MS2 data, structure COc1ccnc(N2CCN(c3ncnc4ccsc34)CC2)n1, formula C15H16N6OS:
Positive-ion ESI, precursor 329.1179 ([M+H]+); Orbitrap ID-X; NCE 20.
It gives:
strong (>30%): 329.118
medium (5-30%): 178.098 178.043
weak (<5%): 199.123 152.082
